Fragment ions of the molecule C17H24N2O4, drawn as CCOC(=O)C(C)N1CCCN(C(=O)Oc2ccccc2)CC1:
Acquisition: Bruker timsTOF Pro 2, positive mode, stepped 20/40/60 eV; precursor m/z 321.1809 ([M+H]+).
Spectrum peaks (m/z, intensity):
77.039 32 C6H5+
97.077 13 C5H9N2+
107.050 19 C7H7O+
126.079 12 C6H10N2O+
153.103 14 C8H13N2O+
171.114 26 C8H15N2O2+
190.087 68 C11H12NO2+
199.108 100 C9H15N2O3+
199.145 45 C10H19N2O2+
227.140 54 C11H19N2O3+
247.145 69 C14H19N2O2+
321.182 89 C17H25N2O4+
